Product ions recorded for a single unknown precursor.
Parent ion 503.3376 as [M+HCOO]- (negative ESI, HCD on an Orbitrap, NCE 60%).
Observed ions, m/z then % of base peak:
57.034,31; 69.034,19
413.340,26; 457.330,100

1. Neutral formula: C29H46O4
2. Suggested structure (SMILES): CC(=O)C1CCC2(C(=O)O)CCC3(C)C(CCC4C5(C)CCC(O)C(C)(C)C5CCC43C)C12
3. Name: Platanic acid
